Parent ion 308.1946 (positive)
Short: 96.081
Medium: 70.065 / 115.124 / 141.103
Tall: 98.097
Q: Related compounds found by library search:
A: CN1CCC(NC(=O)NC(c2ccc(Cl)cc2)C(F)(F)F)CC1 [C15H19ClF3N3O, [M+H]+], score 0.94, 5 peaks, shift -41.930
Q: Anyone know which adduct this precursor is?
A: [M+H]+
Q: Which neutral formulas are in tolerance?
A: C14H24F3N3O (+0.6 ppm), C12H29N5S2 (+2.9 ppm), C7H21F4N9 (+5.6 ppm); 14 CHNOPSFCl formulas within 10 ppm
Q: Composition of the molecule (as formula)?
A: C14H24F3N3O
Q: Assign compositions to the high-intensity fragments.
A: 141.103 C7H13N2O+, 115.124 C6H15N2+, 98.097 C6H12N+, 70.065 C4H8N+
Q: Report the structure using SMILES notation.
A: CN1CCC(NC(=O)NC(C2CCCC2)C(F)(F)F)CC1
Q: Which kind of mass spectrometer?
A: Bruker timsTOF Pro 2
Q: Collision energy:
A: 40 eV
Q: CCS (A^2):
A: 171.4
